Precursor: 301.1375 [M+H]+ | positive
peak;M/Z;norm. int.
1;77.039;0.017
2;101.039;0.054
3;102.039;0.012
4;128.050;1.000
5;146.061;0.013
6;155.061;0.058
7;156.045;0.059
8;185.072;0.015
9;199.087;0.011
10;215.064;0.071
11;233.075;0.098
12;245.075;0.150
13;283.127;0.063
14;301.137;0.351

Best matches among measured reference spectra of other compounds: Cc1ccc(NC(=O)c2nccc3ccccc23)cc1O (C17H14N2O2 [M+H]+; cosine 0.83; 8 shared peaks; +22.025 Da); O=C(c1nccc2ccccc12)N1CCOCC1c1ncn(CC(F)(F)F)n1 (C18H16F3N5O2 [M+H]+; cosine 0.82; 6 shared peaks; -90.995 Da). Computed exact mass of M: 300.1296. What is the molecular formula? C17H20N2OS. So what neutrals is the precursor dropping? H2O (water) to 283.127. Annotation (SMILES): CC1(C)CCN(C(=O)c2ccc3ccccc3n2)CCS1. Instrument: Bruker timsTOF Pro 2. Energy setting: stepped 20/40/60 eV. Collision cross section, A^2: 167.7.
